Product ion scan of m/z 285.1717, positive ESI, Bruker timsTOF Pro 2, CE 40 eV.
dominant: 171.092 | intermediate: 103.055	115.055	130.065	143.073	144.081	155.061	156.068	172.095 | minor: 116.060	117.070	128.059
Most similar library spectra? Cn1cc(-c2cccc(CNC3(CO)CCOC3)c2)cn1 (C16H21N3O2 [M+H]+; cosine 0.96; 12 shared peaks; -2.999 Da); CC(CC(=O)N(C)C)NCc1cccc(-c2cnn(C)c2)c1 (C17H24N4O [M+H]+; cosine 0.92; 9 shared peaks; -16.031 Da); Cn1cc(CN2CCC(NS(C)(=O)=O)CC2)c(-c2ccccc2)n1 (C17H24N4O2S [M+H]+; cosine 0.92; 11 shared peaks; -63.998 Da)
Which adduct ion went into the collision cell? [M+H]+
Elemental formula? C16H20N4O
Inferred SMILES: Cn1cc(-c2cccc(CN3CCC(C(N)=O)C3)c2)cn1
